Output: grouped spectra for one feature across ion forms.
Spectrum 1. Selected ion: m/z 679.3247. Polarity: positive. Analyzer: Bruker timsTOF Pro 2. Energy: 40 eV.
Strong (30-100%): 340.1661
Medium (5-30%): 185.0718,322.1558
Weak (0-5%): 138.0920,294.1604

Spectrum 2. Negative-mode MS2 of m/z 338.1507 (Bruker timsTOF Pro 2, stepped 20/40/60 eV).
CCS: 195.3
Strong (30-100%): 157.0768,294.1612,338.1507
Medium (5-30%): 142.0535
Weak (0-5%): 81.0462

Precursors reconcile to 339.1587 from 679.3247 as [2M+H]+, 339.1580 from 338.1507 as [M-H]-.
Question: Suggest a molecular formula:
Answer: C19H21N3O3
Question: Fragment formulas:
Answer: from the [M-H]- precursor, 294.1612 C18H20N3O-; 157.0768 C10H9N2-; 142.0535 C9H6N2-
Question: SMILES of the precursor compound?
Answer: Cc1ccn(-c2ccc(C(=O)N3CC4CCC3C(C(=O)O)C4)cc2)n1
